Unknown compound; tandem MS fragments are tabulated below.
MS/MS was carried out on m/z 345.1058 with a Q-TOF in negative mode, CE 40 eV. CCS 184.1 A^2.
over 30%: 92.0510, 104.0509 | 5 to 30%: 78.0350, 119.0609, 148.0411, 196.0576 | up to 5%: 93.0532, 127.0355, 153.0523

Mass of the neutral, [M-H]- basis: 345.1058 + 1.0073 = 346.1131 Da
Accurate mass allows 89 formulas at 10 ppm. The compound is C18H16F2N2O3 (+0.5 ppm, 11 rings plus double bonds).
Breaking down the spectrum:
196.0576 C10H8F2NO-, loss of C8H7NO2
153.0523 C9H7F2-, loss of C9H8N2O3
119.0609 C7H7N2-, loss of C11H8F2O3
104.0509 C7H6N-, loss of C11H9F2NO3
92.0510 C6H6N-, loss of C12H9F2NO3
78.0350 C5H4N-, loss of C13H11F2NO3
Hit: 2-{[2-(3,4-difluorophenyl)cyclopropyl]formamido}-3-(pyridin-4-yl)propanoic acid, C18H16F2N2O3, O=C(O)C(Cc1ccncc1)NC(=O)C1CC1c1ccc(F)c(F)c1
